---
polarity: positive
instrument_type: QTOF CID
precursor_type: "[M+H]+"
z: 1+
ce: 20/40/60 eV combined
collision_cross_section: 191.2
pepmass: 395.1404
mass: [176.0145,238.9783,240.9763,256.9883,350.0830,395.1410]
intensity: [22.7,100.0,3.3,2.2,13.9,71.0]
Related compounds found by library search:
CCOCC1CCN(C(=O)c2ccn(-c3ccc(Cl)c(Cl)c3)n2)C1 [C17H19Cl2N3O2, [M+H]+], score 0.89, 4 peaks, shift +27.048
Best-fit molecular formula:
C19H24Cl2N4O
Top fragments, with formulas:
350.0830 C17H18Cl2N3O+, 238.9783 C10H5Cl2N2O+
What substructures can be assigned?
amide, tertiary amine, benzene ring, piperidine, pyrazole, aryl chloride
Which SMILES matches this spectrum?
CN(C)CCC1CCN(C(=O)c2ccn(-c3ccc(Cl)c(Cl)c3)n2)CC1
